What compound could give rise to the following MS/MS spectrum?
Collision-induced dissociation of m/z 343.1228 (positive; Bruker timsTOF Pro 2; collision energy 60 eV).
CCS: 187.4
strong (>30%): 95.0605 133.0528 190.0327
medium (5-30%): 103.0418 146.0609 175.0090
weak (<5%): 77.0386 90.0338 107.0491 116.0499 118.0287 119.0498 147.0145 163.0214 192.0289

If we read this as [M+H]+, the neutral should be 343.1228 - 1.0073 = 342.1155 Da.
Neutral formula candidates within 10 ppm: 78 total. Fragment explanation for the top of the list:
C10H18N10S2 -0.6 ppm, 99%
C15H12F2N8 +0.7 ppm, 99%
C17H18N4O2S +1.4 ppm, 99%
C14H19FN4O3S -1.9 ppm, 100%
C12H19ClN8S +3.9 ppm, 99%
Fragment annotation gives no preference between C17H18N4O2S and C14H19FN4O3S; C17H18N4O2S is the formula (+1.4 ppm, RDBE 11).
Assign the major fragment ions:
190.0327 C10H8NOS+, loss of C7H11N3O
147.0145 C8H5NS+, loss of C9H14N3O2
95.0605 C5H7N2+, loss of C12H12N2O2S
77.0386 C6H5+, loss of C11H14N4O2S; phenyl
Likely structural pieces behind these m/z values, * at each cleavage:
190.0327 *c1cnc(-c2ccc(OC)cc2)s1
95.0605 *Cc1nccn1C
77.0386 *c1ccc(*)cc1
Identification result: 2-(4-methoxyphenyl)-N-methyl-N-[(1-methyl-1H-imidazol-2-yl)methyl]-1,3-thiazole-5-carboxamide (C17H18N4O2S) with SMILES COc1ccc(-c2ncc(C(=O)N(C)Cc3nccn3C)s2)cc1.
